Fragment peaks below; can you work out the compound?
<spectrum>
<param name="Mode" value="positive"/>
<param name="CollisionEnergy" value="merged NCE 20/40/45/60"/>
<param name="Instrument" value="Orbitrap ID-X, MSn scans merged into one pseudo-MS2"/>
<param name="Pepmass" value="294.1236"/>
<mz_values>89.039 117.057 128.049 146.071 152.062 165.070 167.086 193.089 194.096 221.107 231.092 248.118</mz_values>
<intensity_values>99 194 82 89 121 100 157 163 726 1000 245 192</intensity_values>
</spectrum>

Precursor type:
[M+H]+
Formula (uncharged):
C17H15N3O2
Write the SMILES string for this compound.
c1nc(NC(Cc2ccccc2)C(=O)O)c2ccccc2n1
